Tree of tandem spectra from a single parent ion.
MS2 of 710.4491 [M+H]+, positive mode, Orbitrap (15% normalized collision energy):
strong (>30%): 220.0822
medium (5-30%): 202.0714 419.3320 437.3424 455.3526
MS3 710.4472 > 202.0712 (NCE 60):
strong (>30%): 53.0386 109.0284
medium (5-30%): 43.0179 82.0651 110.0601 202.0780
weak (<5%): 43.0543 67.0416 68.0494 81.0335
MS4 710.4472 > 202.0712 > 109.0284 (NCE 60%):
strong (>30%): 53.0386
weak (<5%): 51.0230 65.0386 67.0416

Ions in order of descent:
C38H64NO11+ -(C30H52O6)-> C8H12NO5+ -(C2H7NO3)-> C6H5O2+
- Chemical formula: C38H63NO11
- Identify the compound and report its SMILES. CC(O)(CC(=O)NCC(=O)O)CC(=O)OC1C(O)CC2(C)C3=C(CCC2C1(C)C)C1(C)CCC(C(CO)CCC(O)C(C)(C)O)C1(C)C(O)C3
- Name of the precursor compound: Fasciculic acid C
- Which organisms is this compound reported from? Hypholoma fasciculare
